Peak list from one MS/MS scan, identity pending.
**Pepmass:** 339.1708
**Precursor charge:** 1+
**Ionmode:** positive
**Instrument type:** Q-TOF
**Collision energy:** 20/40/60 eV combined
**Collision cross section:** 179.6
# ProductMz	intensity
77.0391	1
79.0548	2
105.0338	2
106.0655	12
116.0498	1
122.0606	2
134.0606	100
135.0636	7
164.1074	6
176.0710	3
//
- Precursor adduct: [M+H]+
- For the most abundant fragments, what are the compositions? 164.1074 C10H14NO+; 134.0606 C8H8NO+; 106.0655 C7H8N+
- Going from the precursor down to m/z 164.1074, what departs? C10H9NO2
- Formula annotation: C20H22N2O3
- Can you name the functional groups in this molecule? amide, benzene ring
- Report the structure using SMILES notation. CCC1CN(C(=O)Cc2ccccc2NC(C)=O)c2ccccc2O1
